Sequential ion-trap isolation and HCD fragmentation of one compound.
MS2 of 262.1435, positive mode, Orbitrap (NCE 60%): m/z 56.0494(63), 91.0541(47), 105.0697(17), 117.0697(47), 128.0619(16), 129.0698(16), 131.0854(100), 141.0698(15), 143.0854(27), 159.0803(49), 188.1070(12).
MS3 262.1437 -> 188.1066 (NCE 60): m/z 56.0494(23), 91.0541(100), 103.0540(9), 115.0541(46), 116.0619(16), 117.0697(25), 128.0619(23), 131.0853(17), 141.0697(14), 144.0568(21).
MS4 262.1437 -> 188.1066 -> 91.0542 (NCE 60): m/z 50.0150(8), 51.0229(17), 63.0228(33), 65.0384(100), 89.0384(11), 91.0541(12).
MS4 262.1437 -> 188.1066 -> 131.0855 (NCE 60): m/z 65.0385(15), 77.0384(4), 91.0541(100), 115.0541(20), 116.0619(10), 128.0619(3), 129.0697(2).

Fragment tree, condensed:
C15H20NO3+ -(C3H6O2)-> C12H14NO+ -(C5H7NO)-> C7H7+
C15H20NO3+ -(C3H6O2)-> C12H14NO+ -(C2H3NO)-> C10H11+
adduct	[M+H]+
formula	C15H19NO3
smiles	CCOC(=O)CN1C(=O)CC(c2ccccc2)C1C
